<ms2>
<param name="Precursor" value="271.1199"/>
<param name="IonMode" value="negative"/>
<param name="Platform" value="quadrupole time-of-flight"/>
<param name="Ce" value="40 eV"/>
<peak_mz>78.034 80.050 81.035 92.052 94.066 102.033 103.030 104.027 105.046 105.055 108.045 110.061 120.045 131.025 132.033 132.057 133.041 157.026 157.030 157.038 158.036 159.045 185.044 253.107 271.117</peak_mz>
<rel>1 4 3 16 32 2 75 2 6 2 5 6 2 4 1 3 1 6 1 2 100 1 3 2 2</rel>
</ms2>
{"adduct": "[M-H]-", "neutral_mass": "272.1273", "formula": "C14H16N4O2", "rdbe": "9", "groups": "alcohol, urea, pyridine, piperidine, pyrrolidine, pyrazole", "smiles": "O=C(Nc1cnn2ccccc12)N1CC2C(CO)C2C1"}
